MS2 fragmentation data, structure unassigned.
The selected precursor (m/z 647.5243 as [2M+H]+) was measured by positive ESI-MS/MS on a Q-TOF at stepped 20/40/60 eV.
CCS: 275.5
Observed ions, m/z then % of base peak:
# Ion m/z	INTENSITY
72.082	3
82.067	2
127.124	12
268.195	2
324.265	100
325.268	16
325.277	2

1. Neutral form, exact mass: 323.2573
2. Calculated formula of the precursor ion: C36H67N6O4+
3. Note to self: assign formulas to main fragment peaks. 324.265 C18H34N3O2+, 127.124 C7H15N2+
4. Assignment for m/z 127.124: C7H15N2+
5. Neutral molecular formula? C18H33N3O2
6. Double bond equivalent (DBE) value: 4
7. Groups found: tertiary amine; urea; piperidine
8. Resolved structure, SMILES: C12CCN(CC1)CCN2C(=O)NCCC1CC(OC(C)(C)C)C1
